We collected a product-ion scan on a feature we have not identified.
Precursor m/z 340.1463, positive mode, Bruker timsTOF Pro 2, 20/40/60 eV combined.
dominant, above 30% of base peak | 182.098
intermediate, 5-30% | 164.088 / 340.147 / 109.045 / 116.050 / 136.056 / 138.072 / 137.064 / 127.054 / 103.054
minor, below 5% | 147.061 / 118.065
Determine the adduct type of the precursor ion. [M+H]+
What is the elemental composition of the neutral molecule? C19H18FN3O2
Best-matching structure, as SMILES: N#Cc1cccc(CNC(=O)N2CCOC(c3cccc(F)c3)C2)c1
Name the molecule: N-[(3-cyanophenyl)methyl]-2-(3-fluorophenyl)morpholine-4-carboxamide
